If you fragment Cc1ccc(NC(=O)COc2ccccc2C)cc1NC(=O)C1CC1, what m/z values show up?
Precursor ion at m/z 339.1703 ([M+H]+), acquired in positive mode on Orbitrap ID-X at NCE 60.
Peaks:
175.0866;0.09[C10H11N2O+] 164.0945;0.15[C9H12N2O+] 163.0866;0.30[C9H11N2O+] 162.0788;0.22[C9H10N2O+] 161.0709;0.43[C9H9N2O+]
148.0630;0.11[C8H8N2O+] 147.0678;0.53[C9H9NO+] 146.0599;0.11[C9H8NO+] 135.0915;1.00[C8H11N2+] 123.0915;0.16[C7H11N2+]
122.0836;0.45[C7H10N2+] 121.0646;0.35[C8H9O+] 119.0727;0.37[C8H9N+] 119.0603;0.12[C7H7N2+] 118.0649;0.14[C8H8N+]
109.0645;0.22[C7H9O+] 105.0696;0.18[C8H9+] 93.0696;0.23[C7H9+] 91.0539;0.77[C7H7+] 69.0332;0.52[C4H5O+]
